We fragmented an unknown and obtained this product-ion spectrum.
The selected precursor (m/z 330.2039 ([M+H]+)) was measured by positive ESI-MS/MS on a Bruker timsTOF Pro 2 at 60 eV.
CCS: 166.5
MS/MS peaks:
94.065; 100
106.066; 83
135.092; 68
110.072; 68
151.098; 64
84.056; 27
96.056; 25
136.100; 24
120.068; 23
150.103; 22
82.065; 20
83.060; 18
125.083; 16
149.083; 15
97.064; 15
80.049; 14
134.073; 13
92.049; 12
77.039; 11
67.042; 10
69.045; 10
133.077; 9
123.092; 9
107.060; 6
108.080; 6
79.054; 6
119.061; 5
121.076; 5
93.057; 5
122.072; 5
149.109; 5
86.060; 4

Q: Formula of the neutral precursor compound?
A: C16H23N7O
Q: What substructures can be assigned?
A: amide; tertiary amine; aniline nitrogen; pyridine
Q: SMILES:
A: Cc1nnc2n1CC(C(=O)NCc1cccc(N(C)C)n1)N(C)C2
